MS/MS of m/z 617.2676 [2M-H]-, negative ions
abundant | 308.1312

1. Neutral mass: 309.1376
2. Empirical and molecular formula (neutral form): C16H20FNO4
3. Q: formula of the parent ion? C32H39F2N2O8-
4. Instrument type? Bruker timsTOF Pro 2
5. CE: 20 eV
6. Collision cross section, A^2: 236.8
